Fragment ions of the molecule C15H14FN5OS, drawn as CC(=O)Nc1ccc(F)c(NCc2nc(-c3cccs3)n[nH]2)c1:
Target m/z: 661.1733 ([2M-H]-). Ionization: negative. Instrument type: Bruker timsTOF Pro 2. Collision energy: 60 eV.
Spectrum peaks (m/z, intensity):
     Ion m/z    Rel. Int.          Ion
======================================
    310.0763         1.00  C15H12N5OS-
    167.0625         0.30    C8H8FN2O-
    268.0672         0.17
    288.0729         0.17  C13H11FN5S-
    174.0671         0.08
CCS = 238.3
